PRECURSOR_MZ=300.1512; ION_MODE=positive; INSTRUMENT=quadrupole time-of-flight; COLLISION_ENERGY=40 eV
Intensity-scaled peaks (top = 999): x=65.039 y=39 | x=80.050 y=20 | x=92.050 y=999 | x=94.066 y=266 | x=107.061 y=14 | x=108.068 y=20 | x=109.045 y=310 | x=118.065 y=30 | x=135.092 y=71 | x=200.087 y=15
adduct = [M+H]+
neutral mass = 299.1434
precursor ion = C17H19FN3O+
fragments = 135.092 C8H11N2+, 109.045 C7H6F+, 94.066 C6H8N+, 92.050 C6H6N+
diagnostic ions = 109.045 = fluorobenzyl
formula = C17H18FN3O
rdbe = 10
groups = lactam; secondary amine; benzene ring; pyridine; aryl fluoride
smiles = O=C1C(NCc2cccnc2)CCN1Cc1ccc(F)cc1
